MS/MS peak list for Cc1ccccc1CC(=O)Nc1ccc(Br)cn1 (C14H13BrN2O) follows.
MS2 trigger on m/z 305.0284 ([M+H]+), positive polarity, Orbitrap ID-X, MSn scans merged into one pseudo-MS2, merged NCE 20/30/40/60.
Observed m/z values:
m 5-30%: 67.0416 76.0181 173.9549 287.0180 | s >30%: 94.0525 105.0697 172.9709 305.0287
